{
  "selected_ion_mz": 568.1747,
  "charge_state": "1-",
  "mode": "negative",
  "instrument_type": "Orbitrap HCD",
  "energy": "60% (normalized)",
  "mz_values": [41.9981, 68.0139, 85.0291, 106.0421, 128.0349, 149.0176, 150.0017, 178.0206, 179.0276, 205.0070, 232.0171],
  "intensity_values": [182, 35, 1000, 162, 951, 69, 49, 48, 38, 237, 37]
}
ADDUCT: [M-H]-
FORMULA: C28H31N3O8S
FRAGMENTS: 232.0171 C10H6N3O2S-; 85.0291 C4H5O2-; 68.0139 C3H2NO-; 41.9981 CNO-
DIAGNOSTIC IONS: 41.9981 = cyanate
NAME: Firsocostat
SMILES: COc1ccccc1C(Cn1c(=O)n(C(C)(C)C(=O)O)c(=O)c2c(C)c(-c3ncco3)sc21)OC1CCOCC1
